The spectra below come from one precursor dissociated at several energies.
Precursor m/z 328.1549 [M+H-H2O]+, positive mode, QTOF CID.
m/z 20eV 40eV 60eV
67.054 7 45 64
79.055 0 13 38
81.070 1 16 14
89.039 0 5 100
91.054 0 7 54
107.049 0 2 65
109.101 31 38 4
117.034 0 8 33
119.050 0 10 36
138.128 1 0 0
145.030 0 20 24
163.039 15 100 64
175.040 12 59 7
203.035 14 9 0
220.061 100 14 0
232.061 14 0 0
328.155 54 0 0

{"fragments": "232.061 C12H10NO4+, 220.061 C11H10NO4+, 203.035 C11H7O4+, 175.040 C10H7O3+, 163.039 C9H7O3+, 145.030 C9H5O2+, 119.050 C8H7O+, 117.034 C8H5O+", "formula": "C19H23NO5", "smiles": "O(CC(=O)NCCCC1CCCC1O)c1ccc2ccc(=O)oc2c1", "name": "N-[3-(2-hydroxycyclopentyl)propyl]-2-[(2-oxo-2H-chromen-7-yl)oxy]acetamide"}
